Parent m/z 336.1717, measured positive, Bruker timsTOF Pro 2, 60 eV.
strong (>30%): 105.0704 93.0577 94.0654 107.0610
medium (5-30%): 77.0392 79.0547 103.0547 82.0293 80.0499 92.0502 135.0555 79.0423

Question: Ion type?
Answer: [M+H]+
Question: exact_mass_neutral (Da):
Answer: 335.1634
Question: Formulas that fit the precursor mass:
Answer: C14H27Cl2N5 (+0.2 ppm), C11H23FN7O2P (+2.8 ppm), C20H21N3O2 (+3.1 ppm); 35 CHNOPSFCl formulas within 10 ppm
Question: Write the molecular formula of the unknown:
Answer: C20H21N3O2
Question: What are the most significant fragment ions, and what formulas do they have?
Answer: 105.0704 C8H9+, 94.0654 C6H8N+, 93.0577 C6H7N+
Question: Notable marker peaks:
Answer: 77.0392 = phenyl
Question: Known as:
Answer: 3,5-dimethyl-N-[(2-methylphenyl)methyl]-N-[(pyridin-3-yl)methyl]-1,2-oxazole-4-carboxamide
Question: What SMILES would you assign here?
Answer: Cc1ccccc1CN(Cc1cccnc1)C(=O)c1c(C)noc1C
